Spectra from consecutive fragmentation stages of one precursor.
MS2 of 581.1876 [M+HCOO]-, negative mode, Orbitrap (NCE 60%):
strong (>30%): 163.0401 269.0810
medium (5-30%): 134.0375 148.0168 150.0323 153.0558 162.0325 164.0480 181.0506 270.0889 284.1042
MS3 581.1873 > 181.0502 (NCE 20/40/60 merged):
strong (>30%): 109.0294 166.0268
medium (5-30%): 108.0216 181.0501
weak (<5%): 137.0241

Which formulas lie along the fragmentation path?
C27H33O14- -(C18H24O10)-> C9H9O4-
What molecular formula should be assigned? C26H32O12
So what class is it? Lignans, neolignans and related compounds / Lignan glycosides
What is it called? 8-Hydroxypinoresinol 4'-glucoside
Q: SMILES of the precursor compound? COc1cc(C2OCC3C(c4ccc(OC5OC(CO)C(O)C(O)C5O)c(OC)c4)OCC23O)ccc1O
Known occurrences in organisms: Valeriana prionophylla, Eucommia ulmoides
